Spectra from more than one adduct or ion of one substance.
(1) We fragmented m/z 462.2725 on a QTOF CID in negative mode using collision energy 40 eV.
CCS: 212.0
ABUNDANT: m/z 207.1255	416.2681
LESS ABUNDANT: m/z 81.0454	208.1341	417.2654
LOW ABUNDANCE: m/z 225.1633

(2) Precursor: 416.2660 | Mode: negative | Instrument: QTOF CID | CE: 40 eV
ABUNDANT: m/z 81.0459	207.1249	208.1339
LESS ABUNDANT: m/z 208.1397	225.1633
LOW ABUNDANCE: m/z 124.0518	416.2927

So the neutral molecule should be 417.2743 from 462.2725 as [M+HCOO]-, 417.2733 from 416.2660 as [M-H]-.
formula: C22H35N5O3
fragments: from the [M-H]- precursor, 208.1339 C12H18NO2-, 207.1249 C10H15N4O-, 124.0518 C5H6N3O-, 81.0459 C4H5N2-
smiles: CC(C)C(NC(=O)C1CCCCC1)C(=O)N1CCC(NC(=O)c2cnn(C)c2)CC1
name: N-{1-[2-(cyclohexylformamido)-3-methylbutanoyl]piperidin-4-yl}-1-methyl-1H-pyrazole-4-carboxamide
